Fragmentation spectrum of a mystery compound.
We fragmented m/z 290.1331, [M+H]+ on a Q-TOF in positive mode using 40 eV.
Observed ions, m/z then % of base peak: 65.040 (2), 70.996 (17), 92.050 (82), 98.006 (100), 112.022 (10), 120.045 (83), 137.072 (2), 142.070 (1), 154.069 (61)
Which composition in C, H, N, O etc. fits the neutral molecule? C15H19N3OS. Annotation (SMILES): O=C(NCc1csc(C(C)(C)C)n1)c1ccc(C)nc1. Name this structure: N-[(2-tert-butyl-1,3-thiazol-4-yl)methyl]-6-methylpyridine-3-carboxamide.
